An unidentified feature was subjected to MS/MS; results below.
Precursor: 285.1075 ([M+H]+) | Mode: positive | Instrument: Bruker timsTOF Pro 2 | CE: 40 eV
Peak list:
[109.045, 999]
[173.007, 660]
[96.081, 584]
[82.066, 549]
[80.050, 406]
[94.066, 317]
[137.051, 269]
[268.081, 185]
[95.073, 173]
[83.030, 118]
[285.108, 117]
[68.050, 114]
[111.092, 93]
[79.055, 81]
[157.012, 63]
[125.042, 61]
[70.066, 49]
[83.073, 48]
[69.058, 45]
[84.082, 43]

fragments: 173.007 C7H6FO2S+; 109.045 C7H6F+; 96.081 C6H10N+; 94.066 C6H8N+; 82.066 C5H8N+
diagnostic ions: 109.045 = fluorobenzyl, 70.066 = pyrrolinium (proline/pyrrolidine immonium)
formula: C13H17FN2O2S
smiles: Cc1cccc(F)c1S(=O)(=O)N1CCC2CNCC21
